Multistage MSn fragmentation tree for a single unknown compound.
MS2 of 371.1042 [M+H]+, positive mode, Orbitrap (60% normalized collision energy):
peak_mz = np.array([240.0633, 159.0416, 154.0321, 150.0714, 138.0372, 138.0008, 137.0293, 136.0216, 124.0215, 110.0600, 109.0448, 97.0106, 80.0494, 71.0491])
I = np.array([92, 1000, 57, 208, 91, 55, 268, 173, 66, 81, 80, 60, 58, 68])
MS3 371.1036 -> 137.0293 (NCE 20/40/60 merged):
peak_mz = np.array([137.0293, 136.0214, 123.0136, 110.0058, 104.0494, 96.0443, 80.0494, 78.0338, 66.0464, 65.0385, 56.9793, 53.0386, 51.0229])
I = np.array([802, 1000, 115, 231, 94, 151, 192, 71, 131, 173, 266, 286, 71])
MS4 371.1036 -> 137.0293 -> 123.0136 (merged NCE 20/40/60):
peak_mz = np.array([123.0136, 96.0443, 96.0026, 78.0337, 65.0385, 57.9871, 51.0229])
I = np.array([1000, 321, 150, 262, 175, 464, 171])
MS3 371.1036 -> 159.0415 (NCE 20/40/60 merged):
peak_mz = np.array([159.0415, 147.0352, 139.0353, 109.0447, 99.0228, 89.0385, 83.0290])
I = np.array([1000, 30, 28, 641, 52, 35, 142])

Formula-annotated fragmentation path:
C17H18F3N2O2S+ -(C10H11F3NO2)-> C7H7NS+ -(CH2)-> C6H5NS+
C17H18F3N2O2S+ -(C9H12N2O2S)-> C8H6F3+
1. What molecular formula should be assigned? C17H17F3N2O2S
2. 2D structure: CN(Cc1ccccc1C(F)(F)F)C(=O)c1cnc(C2CCCO2)s1
